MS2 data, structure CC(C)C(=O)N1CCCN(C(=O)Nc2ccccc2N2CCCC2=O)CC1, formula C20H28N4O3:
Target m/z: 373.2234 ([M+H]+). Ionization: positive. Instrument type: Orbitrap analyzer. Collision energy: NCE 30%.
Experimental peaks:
HIGH, > 30 %: 171.1494	203.0817. MID, 5–30 %: 159.0916	175.0868	101.1072	128.1070	127.0865	286.1109. LOW, ≤ 5 %: 135.0553	147.0557.
